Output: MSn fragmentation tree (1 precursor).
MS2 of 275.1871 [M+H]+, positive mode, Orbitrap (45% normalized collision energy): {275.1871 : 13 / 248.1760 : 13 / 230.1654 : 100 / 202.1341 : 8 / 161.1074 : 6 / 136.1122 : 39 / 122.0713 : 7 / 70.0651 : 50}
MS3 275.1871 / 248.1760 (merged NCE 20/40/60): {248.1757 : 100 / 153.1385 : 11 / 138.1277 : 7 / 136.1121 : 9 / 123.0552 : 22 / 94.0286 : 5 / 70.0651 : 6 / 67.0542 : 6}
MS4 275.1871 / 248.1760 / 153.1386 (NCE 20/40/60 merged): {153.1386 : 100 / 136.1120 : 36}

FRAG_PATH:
C15H23N4O+, minus CHN gives C14H22N3O+, minus C5H5NO gives C9H17N2+
FORMULA: C15H22N4O
SMILES: NC(=O)c1cc(N2CCC(C3CCCN3)CC2)ccn1
